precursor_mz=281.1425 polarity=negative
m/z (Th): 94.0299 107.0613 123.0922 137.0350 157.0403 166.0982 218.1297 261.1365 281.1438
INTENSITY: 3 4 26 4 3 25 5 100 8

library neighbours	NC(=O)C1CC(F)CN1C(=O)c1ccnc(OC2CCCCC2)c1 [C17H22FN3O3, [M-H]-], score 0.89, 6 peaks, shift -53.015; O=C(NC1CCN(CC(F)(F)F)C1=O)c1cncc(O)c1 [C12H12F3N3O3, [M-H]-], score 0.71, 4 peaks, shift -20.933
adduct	[M-H]-
neutral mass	282.1492
formula	C13H19FN4O2
precursor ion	C13H18FN4O2-
fragments	261.1365 C13H17N4O2-; 218.1297 C12H16N3O-; 166.0982 C8H12N3O-; 137.0350 C6H5N2O2-; 123.0922 C7H11N2-; 107.0613 C6H7N2-
smiles	NC(=O)C1CC(F)CN1C(=O)c1cnn(C(C)(C)C)c1
name	(2S,4R)-1-(1-tert-butyl-1H-pyrazole-4-carbonyl)-4-fluoropyrrolidine-2-carboxamide
instrument	Bruker timsTOF Pro 2
collision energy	20/40/60 eV combined
ccs	166.8
